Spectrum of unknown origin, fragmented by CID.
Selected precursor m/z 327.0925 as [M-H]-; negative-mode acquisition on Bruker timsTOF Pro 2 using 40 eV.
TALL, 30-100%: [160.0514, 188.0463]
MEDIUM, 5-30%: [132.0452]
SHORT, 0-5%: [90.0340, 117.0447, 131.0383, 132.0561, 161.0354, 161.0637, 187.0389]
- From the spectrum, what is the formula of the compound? C16H16N4O2S
- SMILES: Cc1[nH]c2ccnn2c(=O)c1CC(=O)N1CCc2sccc2C1
